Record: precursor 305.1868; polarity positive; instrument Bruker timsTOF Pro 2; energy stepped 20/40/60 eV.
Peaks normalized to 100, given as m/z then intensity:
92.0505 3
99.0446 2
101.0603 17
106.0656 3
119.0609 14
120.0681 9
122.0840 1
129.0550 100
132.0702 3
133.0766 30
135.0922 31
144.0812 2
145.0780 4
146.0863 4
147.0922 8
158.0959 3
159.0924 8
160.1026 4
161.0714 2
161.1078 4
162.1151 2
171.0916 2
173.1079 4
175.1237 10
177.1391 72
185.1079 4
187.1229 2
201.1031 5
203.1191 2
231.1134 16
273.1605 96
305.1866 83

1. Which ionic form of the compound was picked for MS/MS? [M+H]+
2. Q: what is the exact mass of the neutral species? 304.1787
3. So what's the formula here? C17H24N2O3
4. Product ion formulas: 273.1605 C16H21N2O2+; 177.1391 C11H17N2+; 135.0922 C8H11N2+; 133.0766 C8H9N2+; 129.0550 C6H9O3+
5. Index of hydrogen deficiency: 7
6. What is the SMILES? COC(=O)CC(C)C(=O)N1c2ccccc2N(C)CCC1C
